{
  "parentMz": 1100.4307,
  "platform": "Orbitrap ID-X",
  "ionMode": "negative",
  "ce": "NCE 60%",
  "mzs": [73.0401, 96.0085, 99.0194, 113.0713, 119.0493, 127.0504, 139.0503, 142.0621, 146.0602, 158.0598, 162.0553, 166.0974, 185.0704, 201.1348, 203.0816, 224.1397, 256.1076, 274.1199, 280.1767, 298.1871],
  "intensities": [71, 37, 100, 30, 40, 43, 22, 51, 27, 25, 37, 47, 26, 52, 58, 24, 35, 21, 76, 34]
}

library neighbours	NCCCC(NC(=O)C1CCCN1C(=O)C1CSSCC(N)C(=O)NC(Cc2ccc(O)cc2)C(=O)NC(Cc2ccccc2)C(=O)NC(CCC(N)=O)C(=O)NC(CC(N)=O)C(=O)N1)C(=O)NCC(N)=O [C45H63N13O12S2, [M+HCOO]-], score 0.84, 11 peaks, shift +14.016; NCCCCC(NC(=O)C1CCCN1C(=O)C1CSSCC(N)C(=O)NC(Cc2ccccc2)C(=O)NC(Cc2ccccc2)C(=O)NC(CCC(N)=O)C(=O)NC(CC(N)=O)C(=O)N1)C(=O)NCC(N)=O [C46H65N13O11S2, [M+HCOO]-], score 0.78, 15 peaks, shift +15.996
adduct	[M+HCOO]-
formula	C46H65N13O12S2
fragments	201.1348 C8H17N4O2-; 99.0194 C3H3N2O2-; 73.0401 C2H5N2O-
smiles	NCCCCC(NC(=O)C1CCCN1C(=O)C1CSSCC(N)C(=O)NC(Cc2ccc(O)cc2)C(=O)NC(Cc2ccccc2)C(=O)NC(CCC(N)=O)C(=O)NC(CC(N)=O)C(=O)N1)C(=O)NCC(N)=O
name	Lypressin
